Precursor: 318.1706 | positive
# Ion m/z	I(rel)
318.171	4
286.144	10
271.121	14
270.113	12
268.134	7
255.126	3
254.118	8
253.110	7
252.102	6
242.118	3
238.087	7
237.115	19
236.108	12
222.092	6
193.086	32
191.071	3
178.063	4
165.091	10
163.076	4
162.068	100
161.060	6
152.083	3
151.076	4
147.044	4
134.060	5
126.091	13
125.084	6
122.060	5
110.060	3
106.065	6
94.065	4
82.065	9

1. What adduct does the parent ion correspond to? [M+H]+
2. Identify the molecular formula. C18H23NO4
3. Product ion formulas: 271.121 C16H17NO3+; 237.115 C16H15NO+; 193.086 C11H13O3+; 162.068 C10H10O2+; 126.091 C7H12NO+
4. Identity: Galanthine
5. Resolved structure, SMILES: COc1cc2c(cc1OC)C1C(O)C(OC)C=C3CCN(C2)C31
6. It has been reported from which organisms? Zephyranthes citrina, Zephyranthes carinata, Lycoris incarnata, Hippeastrum puniceum and others
7. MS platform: Orbitrap ID-X
8. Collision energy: NCE 45%
